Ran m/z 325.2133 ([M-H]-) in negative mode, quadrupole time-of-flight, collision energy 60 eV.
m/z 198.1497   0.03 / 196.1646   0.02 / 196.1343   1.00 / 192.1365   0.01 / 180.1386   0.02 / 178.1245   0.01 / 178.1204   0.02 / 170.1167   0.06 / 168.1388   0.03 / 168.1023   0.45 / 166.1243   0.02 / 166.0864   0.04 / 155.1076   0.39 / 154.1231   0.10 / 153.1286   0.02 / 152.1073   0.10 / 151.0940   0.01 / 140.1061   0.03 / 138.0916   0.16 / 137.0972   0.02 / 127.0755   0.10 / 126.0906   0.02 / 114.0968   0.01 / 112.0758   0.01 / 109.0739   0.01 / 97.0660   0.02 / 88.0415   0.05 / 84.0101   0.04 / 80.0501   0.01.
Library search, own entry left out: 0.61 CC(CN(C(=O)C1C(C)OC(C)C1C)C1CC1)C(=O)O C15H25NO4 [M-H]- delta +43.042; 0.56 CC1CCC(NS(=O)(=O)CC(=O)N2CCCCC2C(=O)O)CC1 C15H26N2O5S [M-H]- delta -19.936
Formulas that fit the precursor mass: C17H30N2O4 (+0.1 ppm), C15H32F2N2OS (+0.7 ppm), C14H31FN2O5 (-3.4 ppm), C18H26N6 (-4.0 ppm), C15H29F3N2O2 (+7.6 ppm); 18 CHNOPSFCl formulas within 10 ppm
Best-fit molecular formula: C17H30N2O4
Label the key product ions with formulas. 196.1343 C11H18NO2-, 168.1023 C9H14NO2-, 155.1076 C9H15O2-, 154.1231 C9H16NO-, 138.0916 C8H12NO-
functional_groups: carboxylic acid, amide, tertiary amine, morpholine
Compound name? 2-[methyl({4-[1-(2-methylpropyl)cyclobutanecarbonyl]morpholin-2-yl}methyl)amino]acetic acid
Annotation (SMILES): CC(C)CC1(C(=O)N2CCOC(CN(C)CC(=O)O)C2)CCC1
